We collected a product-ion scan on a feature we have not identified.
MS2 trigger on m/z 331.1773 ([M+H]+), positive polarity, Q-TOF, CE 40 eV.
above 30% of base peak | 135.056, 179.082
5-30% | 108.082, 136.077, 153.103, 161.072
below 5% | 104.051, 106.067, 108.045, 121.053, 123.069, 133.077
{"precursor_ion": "C17H23N4O3+", "formula": "C17H22N4O3", "smiles": "COc1ccc(CCNC(=O)c2n[nH]c3c2CC(C)OC3C)cn1"}
